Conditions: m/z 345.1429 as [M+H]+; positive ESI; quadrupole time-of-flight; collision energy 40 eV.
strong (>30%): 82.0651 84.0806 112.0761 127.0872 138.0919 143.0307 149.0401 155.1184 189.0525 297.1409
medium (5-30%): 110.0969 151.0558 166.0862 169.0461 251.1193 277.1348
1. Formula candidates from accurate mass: C13H29ClN2O2S2 (-0.8 ppm), C16H19F3N2O3 (+2.5 ppm), C19H16N6O (-8.5 ppm); 71 CHNOPSFCl formulas within 10 ppm
2. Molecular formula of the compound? C16H19F3N2O3
3. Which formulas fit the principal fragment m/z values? 297.1409 C15H19F2N2O2+; 189.0525 C9H8F3O+; 155.1184 C8H15N2O+; 143.0307 C7H5F2O+; 127.0872 C6H11N2O+; 112.0761 C6H10NO+; 84.0806 C5H10N+; 82.0651 C5H8N+
4. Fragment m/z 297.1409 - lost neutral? CHFO
5. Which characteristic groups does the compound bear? amide, benzene ring, piperidine, trifluoromethyl
6. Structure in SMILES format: CC(Oc1ccccc1C(F)(F)F)C(=O)N1CCC(C(N)=O)CC1
